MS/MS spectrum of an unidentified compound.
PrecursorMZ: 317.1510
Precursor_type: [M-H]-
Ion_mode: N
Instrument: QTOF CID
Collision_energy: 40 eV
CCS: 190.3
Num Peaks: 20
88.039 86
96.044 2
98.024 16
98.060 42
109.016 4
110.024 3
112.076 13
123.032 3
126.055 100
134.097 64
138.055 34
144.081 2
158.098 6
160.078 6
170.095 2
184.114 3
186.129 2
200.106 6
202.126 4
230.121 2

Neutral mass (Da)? 318.1580
Which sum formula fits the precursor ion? C17H21N2O4-
Write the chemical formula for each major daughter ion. 160.078 C10H10NO-, 138.055 C7H8NO2-, 134.097 C9H12N-, 126.055 C6H8NO2-, 112.076 C6H10NO-, 98.060 C5H8NO-, 98.024 C4H4NO2-, 88.039 C3H6NO2-
Suggest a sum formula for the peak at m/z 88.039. C3H6NO2-
Going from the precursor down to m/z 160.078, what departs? C7H11NO3
Formula: C17H22N2O4
Rings/DBs: 8
Q: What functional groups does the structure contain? carboxylic acid, amide, lactam, benzene ring
What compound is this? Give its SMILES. c1(N2CC(C(=O)NC(C)C(=O)O)CC2=O)c(C)cc(C)cc1C
